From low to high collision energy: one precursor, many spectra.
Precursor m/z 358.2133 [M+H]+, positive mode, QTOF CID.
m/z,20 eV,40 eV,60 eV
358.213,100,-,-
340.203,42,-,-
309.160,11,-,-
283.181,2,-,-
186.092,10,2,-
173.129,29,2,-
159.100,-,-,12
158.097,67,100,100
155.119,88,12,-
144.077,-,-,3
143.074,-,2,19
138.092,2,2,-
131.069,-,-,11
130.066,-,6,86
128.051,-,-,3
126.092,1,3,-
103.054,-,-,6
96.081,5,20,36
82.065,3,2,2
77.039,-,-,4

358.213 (C20H28N3O3+) dominates at low energy and 158.097 (C11H12N+) at high energy.
Main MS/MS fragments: 340.203 C20H26N3O2+, 309.160 C19H21N2O2+, 173.129 C8H17N2O2+, 158.097 C11H12N+, 155.119 C8H15N2O+, 143.074 C10H9N+, 130.066 C9H8N+, 96.081 C6H10N+. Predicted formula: C20H27N3O3. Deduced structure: CCn1cc(CC(=O)N2CCCC(O)(CC(=O)NC)C2)c2ccccc21.
